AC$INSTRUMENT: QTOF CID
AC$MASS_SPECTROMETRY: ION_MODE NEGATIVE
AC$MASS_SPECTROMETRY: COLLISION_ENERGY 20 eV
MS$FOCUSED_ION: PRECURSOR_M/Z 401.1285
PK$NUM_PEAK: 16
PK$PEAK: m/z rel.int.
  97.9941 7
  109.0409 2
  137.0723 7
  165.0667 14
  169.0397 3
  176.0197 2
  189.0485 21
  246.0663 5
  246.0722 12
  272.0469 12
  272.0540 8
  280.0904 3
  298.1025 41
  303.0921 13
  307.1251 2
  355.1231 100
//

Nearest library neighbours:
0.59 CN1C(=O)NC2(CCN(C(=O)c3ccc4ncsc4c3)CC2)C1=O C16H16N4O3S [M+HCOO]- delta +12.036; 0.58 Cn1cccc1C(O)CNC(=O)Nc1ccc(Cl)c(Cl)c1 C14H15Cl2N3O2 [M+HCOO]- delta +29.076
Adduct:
[M+HCOO]-
Neutral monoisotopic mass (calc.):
356.1307
What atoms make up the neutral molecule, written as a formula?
C18H20N4O2S
Main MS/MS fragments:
355.1231 C18H19N4O2S-; 303.0921 C14H15N4O2S-; 298.1025 C16H16N3OS-; 246.0722 C12H12N3OS-; 189.0485 C10H9N2S-; 165.0667 C8H9N2O2-; 137.0723 C7H9N2O-; 97.9941 C3H2N2S-
Which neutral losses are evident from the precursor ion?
CH2O2 (formic acid from the adduct) to 355.1231
SMILES:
n1ccn(-c2cccc(C(=O)N(CC#CC)CC(=O)NC)c2)c1SC
